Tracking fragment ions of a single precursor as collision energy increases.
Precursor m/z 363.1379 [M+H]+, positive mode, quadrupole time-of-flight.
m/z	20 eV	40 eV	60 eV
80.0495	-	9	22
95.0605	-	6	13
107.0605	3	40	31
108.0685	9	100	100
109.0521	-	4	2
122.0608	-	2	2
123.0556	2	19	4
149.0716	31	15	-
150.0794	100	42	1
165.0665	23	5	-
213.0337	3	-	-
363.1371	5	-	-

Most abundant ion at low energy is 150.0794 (C8H10N2O+); at high energy it is 108.0685 (C6H8N2+).
FRAGMENTS	150.0794 C8H10N2O+, 149.0716 C8H9N2O+, 108.0685 C6H8N2+, 107.0605 C6H7N2+
FORMULA	C18H22N2O4S
SMILES	COc1ccc(C(C)C)cc1S(=O)(=O)Nc1ccc(NC(C)=O)cc1
